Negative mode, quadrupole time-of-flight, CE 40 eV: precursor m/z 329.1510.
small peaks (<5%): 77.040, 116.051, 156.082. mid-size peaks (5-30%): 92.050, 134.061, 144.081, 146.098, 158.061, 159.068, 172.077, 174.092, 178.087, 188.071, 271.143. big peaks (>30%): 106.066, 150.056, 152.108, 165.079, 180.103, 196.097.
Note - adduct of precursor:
[M-H]-
Predicted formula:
C18H22N2O4
What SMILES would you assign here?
O=C(O)CN(C(=O)C1CC(=O)N(C2CCCC2)C1)c1ccccc1
What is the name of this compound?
2-[1-(1-cyclopentyl-5-oxopyrrolidin-3-yl)-N-phenylformamido]acetic acid
